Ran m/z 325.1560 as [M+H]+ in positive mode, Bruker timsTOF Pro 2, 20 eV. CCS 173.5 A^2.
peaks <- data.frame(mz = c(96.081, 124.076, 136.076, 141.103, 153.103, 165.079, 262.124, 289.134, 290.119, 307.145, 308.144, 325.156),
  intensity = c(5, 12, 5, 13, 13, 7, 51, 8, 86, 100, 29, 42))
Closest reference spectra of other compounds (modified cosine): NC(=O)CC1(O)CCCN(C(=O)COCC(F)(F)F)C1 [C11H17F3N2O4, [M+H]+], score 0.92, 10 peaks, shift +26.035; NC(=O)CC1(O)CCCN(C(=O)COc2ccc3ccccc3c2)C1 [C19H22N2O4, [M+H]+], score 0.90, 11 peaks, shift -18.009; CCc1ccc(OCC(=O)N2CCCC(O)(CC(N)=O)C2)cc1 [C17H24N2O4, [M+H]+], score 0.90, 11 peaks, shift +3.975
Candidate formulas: C16H21FN2O4 (+0.6 ppm), C10H25N6O2PS (-3.1 ppm), C16H24N2O3S (-6.3 ppm), C13H21N6O2P (+7.3 ppm); 41 CHNOPSFCl formulas within 10 ppm
Which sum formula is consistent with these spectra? C16H21FN2O4
Key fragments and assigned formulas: 307.145 C16H20FN2O3+; 290.119 C16H17FNO3+; 262.124 C15H17FNO2+; 141.103 C7H13N2O+; 124.076 C7H10NO+
Groups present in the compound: amide, alcohol, benzene ring, piperidine, aryl fluoride
Canonical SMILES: Cc1ccc(F)c(OCC(=O)N2CCCC(O)(CC(N)=O)C2)c1
